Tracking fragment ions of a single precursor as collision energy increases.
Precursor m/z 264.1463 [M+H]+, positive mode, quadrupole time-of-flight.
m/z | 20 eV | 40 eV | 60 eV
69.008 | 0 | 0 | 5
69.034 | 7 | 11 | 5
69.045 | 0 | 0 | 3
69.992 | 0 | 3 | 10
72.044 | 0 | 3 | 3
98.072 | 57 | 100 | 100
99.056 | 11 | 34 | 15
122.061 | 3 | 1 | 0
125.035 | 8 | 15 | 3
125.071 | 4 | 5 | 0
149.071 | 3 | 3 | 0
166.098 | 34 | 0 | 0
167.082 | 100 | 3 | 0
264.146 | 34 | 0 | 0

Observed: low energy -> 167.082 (C8H11N2O2+) base peak; high energy -> 98.072 (C4H8N3+) base peak.
fragments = 167.082 C8H11N2O2+, 166.098 C8H12N3O+, 125.035 C5H5N2O2+, 99.056 C4H7N2O+, 98.072 C4H8N3+, 69.034 C4H5O+
formula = C12H17N5O2
smiles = Cc1nc(C)n(C(C)CC(=O)Nc2cc(C)on2)n1
